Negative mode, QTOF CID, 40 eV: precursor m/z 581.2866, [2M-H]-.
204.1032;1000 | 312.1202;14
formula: C16H21NO4
fragments: 204.1032 C12H14NO2-
rdbe: 7
groups: carboxylic acid; amide; benzene ring
smiles: O=C(O)CCCOc1ccc(NC(=O)C2CCCC2)cc1
name: 4-(4-cyclopentaneamidophenoxy)butanoic acid
